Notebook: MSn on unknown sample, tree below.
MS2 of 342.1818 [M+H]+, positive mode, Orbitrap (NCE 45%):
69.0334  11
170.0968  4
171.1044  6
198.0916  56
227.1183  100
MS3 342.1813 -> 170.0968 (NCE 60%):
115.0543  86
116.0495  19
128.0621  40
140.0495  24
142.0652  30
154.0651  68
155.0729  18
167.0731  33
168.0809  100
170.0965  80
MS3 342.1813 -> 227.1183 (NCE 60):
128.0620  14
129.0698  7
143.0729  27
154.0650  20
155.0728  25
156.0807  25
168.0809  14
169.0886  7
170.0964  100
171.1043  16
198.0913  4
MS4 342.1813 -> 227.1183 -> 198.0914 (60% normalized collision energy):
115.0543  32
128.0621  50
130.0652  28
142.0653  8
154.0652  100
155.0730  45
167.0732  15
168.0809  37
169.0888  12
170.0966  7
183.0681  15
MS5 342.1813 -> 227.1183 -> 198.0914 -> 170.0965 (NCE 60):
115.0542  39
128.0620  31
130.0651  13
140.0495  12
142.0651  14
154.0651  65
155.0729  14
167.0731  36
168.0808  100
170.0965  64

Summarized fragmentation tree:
C19H24N3O3+ -(C7H12N2O3)-> C12H12N+
C19H24N3O3+ -(C5H9NO2)-> C14H15N2O+ -(CH3N)-> C13H12NO+ -(CO)-> C12H12N+
FORMULA: C19H23N3O3
SMILES: CCc1nc2ccccc2c(C(=O)NCC(=O)N2CCOCC2)c1C
